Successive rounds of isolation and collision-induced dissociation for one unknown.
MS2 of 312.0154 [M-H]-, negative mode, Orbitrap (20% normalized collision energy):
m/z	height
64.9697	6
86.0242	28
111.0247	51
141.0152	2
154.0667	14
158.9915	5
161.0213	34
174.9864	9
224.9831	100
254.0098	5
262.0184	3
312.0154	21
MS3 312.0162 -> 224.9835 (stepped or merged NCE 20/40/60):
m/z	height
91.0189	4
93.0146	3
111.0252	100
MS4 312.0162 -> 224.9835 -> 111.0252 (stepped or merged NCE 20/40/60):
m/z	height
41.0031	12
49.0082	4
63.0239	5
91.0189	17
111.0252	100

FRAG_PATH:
C10H9F3NO5S- -(C3H5NO2)-> C7H4F3O3S- -(CF2O2S)-> C6H4FO-
Top-ranked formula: C10H10F3NO5S
2D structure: CN(CC(=O)O)S(=O)(=O)c1cc(F)ccc1OC(F)F
Name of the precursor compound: 2-[N-methyl-2-(difluoromethoxy)-5-fluorobenzenesulfonamido]acetic acid
